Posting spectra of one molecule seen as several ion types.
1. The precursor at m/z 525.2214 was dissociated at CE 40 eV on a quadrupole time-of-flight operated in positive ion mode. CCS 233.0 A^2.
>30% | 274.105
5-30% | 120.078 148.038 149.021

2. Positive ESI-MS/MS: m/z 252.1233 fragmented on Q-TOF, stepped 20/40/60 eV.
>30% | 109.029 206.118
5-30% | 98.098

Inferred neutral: 251.1161 from 525.2214 as [2M+Na]+; 251.1160 from 252.1233 as [M+H]+
1. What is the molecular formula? C13H17NO4
2. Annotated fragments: from the [2M+Na]+ precursor, 274.105 C13H17NNaO4+, 149.021 C6H6NaO3+, 148.038 C6H7NNaO2+, 120.078 C6H11NNa+
3. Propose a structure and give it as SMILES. c1cc(C(=O)NC2(C(=O)O)CCCCC2)oc1C
